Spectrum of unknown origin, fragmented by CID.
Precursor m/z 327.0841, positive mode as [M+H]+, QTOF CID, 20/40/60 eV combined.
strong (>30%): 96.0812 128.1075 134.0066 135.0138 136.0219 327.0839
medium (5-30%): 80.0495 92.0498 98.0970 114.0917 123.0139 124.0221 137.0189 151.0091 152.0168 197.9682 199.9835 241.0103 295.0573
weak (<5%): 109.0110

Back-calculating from [M+H]+, 327.0841 - 1.0073 yields a neutral mass of 326.0768 Da.
Got 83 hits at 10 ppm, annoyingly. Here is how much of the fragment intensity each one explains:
C9H13F3N6O2S -1.4 ppm, 86%
C12H12F2N6OS +2.1 ppm, 73%
C14H18N2O3S2 +2.9 ppm, 98%
C10H17F2N4O2PS -3.0 ppm, 90%
Formula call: C14H18N2O3S2 | +2.9 ppm | RDBE 7
Subformula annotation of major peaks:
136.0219 C7H6NS+, loss of C7H13NO3S
135.0138 C7H5NS+, loss of C7H14NO3S
134.0066 C7H4NS+, loss of C7H15NO3S
128.1075 C7H14NO+, loss of C7H5NO2S2
96.0812 C6H10N+, loss of C8H9NO3S2
The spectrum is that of 3-(methoxymethyl)-1-{thieno[3,2-b]pyridine-6-sulfonyl}piperidine, C14H18N2O3S2, SMILES COCC1CCCN(S(=O)(=O)c2cnc3ccsc3c2)C1.
